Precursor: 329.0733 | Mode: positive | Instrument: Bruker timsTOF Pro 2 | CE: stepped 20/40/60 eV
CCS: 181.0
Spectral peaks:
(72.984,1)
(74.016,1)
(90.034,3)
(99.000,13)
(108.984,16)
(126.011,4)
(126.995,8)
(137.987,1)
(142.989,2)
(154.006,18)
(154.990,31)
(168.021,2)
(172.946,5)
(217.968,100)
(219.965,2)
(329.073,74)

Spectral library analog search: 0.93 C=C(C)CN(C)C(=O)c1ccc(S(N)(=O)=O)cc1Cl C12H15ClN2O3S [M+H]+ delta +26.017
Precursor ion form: [M+H]+
Formula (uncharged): C14H17ClN2O3S
SMILES: NS(=O)(=O)c1ccc(C(=O)N2CCC(C3CC3)C2)cc1Cl
